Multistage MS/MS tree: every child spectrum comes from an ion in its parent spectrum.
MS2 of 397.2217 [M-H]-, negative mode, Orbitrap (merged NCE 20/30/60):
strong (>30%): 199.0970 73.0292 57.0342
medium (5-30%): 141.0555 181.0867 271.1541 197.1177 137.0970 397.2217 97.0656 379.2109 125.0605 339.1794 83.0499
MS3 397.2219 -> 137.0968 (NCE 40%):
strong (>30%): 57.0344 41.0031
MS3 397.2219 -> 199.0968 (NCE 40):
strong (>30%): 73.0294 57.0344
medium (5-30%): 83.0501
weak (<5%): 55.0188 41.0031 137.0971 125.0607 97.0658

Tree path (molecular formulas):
C21H33O7- -(C12H20O6)-> C9H13O-
C21H33O7- -(C11H18O3)-> C10H15O4-
- What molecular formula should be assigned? C21H34O7
- Write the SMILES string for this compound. CCC(CC1CCC(C(C)C(=O)O)O1)OC(=O)C(C)C1CCC(CC(C)=O)O1
